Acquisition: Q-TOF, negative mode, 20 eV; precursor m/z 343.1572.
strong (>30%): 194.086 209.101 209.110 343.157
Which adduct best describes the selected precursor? [M-H]-
Anyone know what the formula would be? C18H21FN4O2
Deduce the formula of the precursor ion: C18H20FN4O2-
Functional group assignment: methoxy; aniline nitrogen; urea; benzene ring; pyridine; piperazine; aryl fluoride
Molecular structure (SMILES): COc1cc(F)ccc1N1CCN(C(=O)Nc2ccnc(C)c2)CC1
Which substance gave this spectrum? 4-(4-fluoro-2-methoxyphenyl)-N-(2-methylpyridin-4-yl)piperazine-1-carboxamide
